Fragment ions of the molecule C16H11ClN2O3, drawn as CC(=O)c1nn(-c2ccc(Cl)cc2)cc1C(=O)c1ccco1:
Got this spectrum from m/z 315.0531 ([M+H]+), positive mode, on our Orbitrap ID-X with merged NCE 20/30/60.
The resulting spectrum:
#m/z (Th)	Abund	annotation
43.0177	31	C2H3O+
138.0101	2
205.0161	10	C10H6ClN2O+
247.0268	100	C12H8ClN2O2+
265.0376	9
315.0538	6	C16H12ClN2O3+
